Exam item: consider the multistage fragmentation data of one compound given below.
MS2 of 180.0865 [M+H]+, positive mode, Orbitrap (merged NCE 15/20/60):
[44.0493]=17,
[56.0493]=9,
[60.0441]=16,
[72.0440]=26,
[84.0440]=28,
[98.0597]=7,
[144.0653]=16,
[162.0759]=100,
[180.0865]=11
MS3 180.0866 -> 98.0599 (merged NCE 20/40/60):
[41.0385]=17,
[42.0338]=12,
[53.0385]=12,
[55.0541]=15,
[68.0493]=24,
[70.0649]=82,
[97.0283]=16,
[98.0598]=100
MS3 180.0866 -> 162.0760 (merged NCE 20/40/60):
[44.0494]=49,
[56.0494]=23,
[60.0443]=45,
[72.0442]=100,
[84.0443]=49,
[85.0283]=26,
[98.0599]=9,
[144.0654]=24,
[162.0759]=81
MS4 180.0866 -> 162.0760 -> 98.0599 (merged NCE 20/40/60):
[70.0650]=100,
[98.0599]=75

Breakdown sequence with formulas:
C6H14NO5+ -(CH6O4)-> C5H8NO+
C6H14NO5+ -(H2O)-> C6H12NO4+ -(CH4O3)-> C5H8NO+
FORMULA	C6H13NO5
CLASS	Organooxygen compounds / Carbohydrates and carbohydrate conjugates
SMILES	NC(C=O)C(O)C(O)C(O)CO
NAME	2-Amino-2-deoxymannose
REPORTED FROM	Escherichia coli
